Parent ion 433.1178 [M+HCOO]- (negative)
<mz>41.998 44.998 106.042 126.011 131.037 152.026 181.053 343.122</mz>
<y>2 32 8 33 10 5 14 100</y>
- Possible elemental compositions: C11H14F6N8O (+0.3 ppm), C10H24N6O6S2 (-0.7 ppm), C20H21ClN2O4 (+1.6 ppm); 75 CHNOPSFCl formulas within 5 ppm
- What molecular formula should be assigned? C20H21ClN2O4
- Structure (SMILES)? CCOc1ccc(CC(=O)NCC2CN(c3ccc(Cl)cc3)C(=O)O2)cc1
- Instrument: Orbitrap ID-X
- Collision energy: NCE 15/20/60 merged
